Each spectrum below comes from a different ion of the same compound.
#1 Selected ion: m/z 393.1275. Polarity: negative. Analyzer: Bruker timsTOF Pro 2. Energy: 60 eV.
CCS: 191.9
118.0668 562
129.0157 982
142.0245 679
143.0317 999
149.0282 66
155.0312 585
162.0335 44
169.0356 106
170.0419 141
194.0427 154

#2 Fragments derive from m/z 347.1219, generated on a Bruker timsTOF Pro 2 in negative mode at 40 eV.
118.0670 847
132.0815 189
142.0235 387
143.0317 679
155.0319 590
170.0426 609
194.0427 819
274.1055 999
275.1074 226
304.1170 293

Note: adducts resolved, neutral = 348.1293 from 393.1275 as [M+HCOO]-, 348.1292 from 347.1219 as [M-H]-.
Elemental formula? C18H18F2N2O3
Which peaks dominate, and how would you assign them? from the [M+HCOO]- precursor, 170.0419 C8H6F2NO-; 155.0312 C8H5F2O-; 143.0317 C7H5F2O-; 142.0245 C7H4F2O-; 129.0157 C6H3F2O-
Report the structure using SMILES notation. c1(F)cc(F)cc2c1C(NC(=O)NC(CO)Cc1ccccc1)CO2
So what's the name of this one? 3-(4,6-difluoro-2,3-dihydro-1-benzofuran-3-yl)-1-[(2S)-1-hydroxy-3-phenylpropan-2-yl]urea
